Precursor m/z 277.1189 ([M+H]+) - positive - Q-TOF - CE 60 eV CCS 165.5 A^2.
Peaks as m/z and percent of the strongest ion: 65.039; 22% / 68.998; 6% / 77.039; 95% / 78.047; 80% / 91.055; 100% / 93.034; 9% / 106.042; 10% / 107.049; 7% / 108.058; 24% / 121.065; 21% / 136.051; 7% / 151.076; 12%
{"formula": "C14H16N2O4", "smiles": "COc1cc(CNC(=O)c2cc(C)no2)cc(OC)c1", "name": "N-[(3,5-dimethoxyphenyl)methyl]-3-methyl-1,2-oxazole-5-carboxamide"}
